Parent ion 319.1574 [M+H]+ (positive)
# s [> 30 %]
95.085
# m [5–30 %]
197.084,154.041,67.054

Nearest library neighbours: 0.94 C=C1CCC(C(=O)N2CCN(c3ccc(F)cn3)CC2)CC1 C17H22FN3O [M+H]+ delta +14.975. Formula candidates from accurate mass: C13H20F2N4O3 (-0.7 ppm), C18H23ClN2O (+0.7 ppm), C9H19FN10S (+0.7 ppm), C12H24F2O7 (+3.5 ppm), C10H21F3N4O4 (-4.3 ppm); 18 CHNOPSFCl formulas within 5 ppm. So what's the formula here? C18H23ClN2O. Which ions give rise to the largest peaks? 197.084 C10H14ClN2+, 154.041 C8H9ClN+, 95.085 C7H11+, 67.054 C5H7+. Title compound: 1-(bicyclo[2.2.1]hept-2-ylcarbonyl)-4-(3-chlorophenyl)piperazine. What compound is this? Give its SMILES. O=C(C1CC2CCC1C2)N1CCN(c2cccc(Cl)c2)CC1. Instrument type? Orbitrap ID-X. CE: 60% (normalized).
